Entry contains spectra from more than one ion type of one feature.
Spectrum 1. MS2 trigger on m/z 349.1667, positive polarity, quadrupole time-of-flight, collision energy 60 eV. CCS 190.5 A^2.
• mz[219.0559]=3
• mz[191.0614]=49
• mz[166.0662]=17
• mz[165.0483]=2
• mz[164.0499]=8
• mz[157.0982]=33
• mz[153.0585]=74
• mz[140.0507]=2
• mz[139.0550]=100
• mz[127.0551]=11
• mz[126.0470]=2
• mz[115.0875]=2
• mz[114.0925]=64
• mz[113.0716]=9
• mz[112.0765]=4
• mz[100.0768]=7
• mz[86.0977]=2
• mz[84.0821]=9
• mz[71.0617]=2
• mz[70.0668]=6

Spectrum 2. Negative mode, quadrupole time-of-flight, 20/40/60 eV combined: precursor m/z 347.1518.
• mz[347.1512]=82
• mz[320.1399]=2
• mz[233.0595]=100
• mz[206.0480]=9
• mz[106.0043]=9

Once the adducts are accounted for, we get 348.1594 from 349.1667 as [M+H]+, 348.1591 from 347.1518 as [M-H]-.
FORMULA	C20H20N4O2
FRAGMENTS	from the [M-H]- precursor, 206.0480 C13H6N2O-, 106.0043 C4N3O-
SMILES	N#Cc1nc(-c2cccc3ccccc23)oc1NCCN1CCOCC1
